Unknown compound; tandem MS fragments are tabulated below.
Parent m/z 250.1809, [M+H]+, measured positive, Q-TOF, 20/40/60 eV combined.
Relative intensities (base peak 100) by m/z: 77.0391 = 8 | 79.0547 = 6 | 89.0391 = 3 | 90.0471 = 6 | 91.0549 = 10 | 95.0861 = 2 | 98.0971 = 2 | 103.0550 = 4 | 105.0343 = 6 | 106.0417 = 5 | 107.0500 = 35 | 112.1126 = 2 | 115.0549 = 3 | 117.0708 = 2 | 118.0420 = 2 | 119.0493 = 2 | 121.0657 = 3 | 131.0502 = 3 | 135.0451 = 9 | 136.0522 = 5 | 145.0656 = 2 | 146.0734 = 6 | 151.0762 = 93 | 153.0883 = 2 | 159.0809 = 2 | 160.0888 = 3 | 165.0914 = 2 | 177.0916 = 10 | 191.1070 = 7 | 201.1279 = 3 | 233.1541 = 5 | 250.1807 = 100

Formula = C15H23NO2
Smiles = COc1ccc(CCC2CCCCN2)cc1OC
